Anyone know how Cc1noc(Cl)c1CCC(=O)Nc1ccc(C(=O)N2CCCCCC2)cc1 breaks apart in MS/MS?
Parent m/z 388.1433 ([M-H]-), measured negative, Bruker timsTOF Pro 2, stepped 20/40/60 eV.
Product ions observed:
m_z <- c(92.0499, 92.9990, 108.0462, 217.1337, 218.1186, 311.1401, 352.1663, 388.1446)
height <- c(3, 3, 3, 19, 56, 85, 5, 100)
Collision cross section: 203.2
